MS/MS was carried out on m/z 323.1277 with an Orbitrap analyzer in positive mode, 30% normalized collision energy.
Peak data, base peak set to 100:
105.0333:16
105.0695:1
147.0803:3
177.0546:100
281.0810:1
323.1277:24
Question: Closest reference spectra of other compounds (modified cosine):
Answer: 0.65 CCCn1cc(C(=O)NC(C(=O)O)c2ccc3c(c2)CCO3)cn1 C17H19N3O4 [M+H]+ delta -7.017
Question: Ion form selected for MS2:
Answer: [M+H]+
Question: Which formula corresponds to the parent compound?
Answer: C20H18O4
Question: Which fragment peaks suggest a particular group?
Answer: 105.0333 = benzoyl
Question: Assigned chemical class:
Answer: Organic oxygen compounds > Organooxygen compounds
Question: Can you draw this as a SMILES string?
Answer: CCC(Oc1ccc2c(C)cc(=O)oc2c1)C(=O)c1ccccc1
